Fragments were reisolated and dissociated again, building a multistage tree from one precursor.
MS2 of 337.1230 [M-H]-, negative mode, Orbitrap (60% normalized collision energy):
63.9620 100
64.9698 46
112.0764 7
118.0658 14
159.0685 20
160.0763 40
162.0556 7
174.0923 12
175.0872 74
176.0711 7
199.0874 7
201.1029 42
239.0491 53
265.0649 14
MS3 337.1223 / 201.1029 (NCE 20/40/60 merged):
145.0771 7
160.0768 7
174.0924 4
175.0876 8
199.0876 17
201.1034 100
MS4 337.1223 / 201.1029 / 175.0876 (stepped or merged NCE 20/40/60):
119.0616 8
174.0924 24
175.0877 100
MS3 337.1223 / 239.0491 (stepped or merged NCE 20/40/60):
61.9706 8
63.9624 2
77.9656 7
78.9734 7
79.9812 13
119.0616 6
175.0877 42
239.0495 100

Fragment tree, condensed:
C16H21N2O4S-, minus C6H10O gives C10H11N2O3S-
{"formula": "C16H22N2O4S", "smiles": "C1CC(NS(=O)(=O)c2ccc3c(c2)CCCC(=O)N3)CCC1O"}
